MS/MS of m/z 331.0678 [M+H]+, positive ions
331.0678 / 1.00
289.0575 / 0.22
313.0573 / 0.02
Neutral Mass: 330.0609
Candidate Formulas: C15H14N4OS2 (-1.1 ppm), C10H15FO11 (+2.1 ppm), C7H7F5N8O2 (-2.1 ppm); 51 CHNOPSFCl formulas within 5 ppm
Formula: C15H14N4OS2
Smiles: CC(=O)Nc1nc(C)c(-c2csc(Nc3ccccc3)n2)s1
Instrument: Orbitrap ID-X
Collision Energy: NCE 20
